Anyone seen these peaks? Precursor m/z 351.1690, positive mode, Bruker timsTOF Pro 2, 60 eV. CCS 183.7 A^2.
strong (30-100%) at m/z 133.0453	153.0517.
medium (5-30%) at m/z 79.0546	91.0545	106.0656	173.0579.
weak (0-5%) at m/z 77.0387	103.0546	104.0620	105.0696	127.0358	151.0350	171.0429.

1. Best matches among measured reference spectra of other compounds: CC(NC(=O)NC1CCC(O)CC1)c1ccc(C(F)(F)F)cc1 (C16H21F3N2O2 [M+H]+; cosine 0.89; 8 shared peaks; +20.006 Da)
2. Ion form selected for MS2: [M+H]+
3. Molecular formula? C19H21F3N2O
4. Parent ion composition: C19H22F3N2O+
5. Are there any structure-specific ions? 91.0545 = benzyl/tropylium
6. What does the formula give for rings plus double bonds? 9
7. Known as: 3-amino-2-methyl-3-phenyl-N-{1-[3-(trifluoromethyl)phenyl]ethyl}propanamide
8. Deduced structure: CC(NC(=O)C(C)C(N)c1ccccc1)c1cccc(C(F)(F)F)c1
